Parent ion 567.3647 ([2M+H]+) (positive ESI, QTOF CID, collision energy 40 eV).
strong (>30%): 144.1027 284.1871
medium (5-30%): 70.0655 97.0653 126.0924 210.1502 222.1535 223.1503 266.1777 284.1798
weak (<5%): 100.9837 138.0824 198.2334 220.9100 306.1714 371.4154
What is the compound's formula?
C15H25NO4
Annotate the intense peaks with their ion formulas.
284.1871 C15H26NO4+; 266.1777 C15H24NO3+; 144.1027 C7H14NO2+; 97.0653 C6H9O+; 70.0655 C4H8N+
functional_groups:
carboxylic acid; amide
Assigned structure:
CC(CN(C(=O)C1C(C)OC(C)C1C)C1CC1)C(=O)O
